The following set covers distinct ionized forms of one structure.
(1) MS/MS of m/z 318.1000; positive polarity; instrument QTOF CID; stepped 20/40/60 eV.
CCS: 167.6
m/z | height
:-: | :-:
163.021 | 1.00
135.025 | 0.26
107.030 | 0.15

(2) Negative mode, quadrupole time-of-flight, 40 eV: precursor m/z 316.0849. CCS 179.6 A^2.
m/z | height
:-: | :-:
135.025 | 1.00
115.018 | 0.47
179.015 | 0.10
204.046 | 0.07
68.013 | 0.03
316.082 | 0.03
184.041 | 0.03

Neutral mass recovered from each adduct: 317.0927 from 318.1000 as [M+H]+; 317.0922 from 316.0849 as [M-H]-.
1. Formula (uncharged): C14H12FN5O3
2. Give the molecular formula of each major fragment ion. from the [M+H]+ precursor, 163.021 C9H4FO2+, 135.025 C8H4FO+, 107.030 C7H4F+
3. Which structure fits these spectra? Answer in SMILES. O=C(c1ccc(F)c2occc12)N1CCOCC1c1nnn[nH]1
4. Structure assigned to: 4-(7-fluoro-1-benzofuran-4-carbonyl)-3-(1H-1,2,3,4-tetrazol-5-yl)morpholine
